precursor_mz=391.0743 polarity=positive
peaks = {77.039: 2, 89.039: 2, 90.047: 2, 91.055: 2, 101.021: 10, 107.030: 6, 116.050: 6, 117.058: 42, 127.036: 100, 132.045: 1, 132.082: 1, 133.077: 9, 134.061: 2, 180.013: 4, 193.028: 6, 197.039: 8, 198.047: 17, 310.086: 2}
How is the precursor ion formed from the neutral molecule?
[M+H]+
What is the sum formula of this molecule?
C16H14F4N2O3S
Formula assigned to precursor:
C16H15F4N2O3S+
Candidate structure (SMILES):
NS(=O)(=O)c1ccc2c(c1)N(Cc1c(F)cccc1OC(F)(F)F)CC2
Which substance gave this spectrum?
1-{[2-fluoro-6-(trifluoromethoxy)phenyl]methyl}-2,3-dihydro-1H-indole-6-sulfonamide
Instrument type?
Bruker timsTOF Pro 2
Collision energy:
60 eV
Collision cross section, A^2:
177.3
